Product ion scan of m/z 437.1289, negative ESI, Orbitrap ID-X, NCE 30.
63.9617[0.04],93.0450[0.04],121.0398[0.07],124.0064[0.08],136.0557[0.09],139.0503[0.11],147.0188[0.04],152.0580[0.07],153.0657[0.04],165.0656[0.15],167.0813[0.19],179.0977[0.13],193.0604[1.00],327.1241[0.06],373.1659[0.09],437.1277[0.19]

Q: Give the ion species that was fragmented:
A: [M-H]-
Q: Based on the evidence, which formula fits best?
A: C19H23FN4O5S
Q: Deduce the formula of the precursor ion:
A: C19H22FN4O5S-
Q: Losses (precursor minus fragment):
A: O2S (sulfur dioxide) to 373.1659
Q: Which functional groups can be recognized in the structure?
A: ester; amide; aniline nitrogen; sulfonamide; benzene ring; piperazine; aryl fluoride
Q: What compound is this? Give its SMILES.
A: CCOC(=O)C1=CN(CC(=O)N2CCN(c3ccc(F)cc3)CC2)S(=O)(=O)N=C1C
